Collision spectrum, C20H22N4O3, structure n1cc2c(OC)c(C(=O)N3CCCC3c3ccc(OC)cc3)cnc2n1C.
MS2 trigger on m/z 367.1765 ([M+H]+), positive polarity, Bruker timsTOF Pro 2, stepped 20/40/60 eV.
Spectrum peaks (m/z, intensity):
Strong at m/z 190.0623,367.1774.
Medium at m/z 132.0563,175.0382,176.1080,180.0778,192.0773.
Weak at m/z 147.0436,161.0967,162.0671,176.0459.
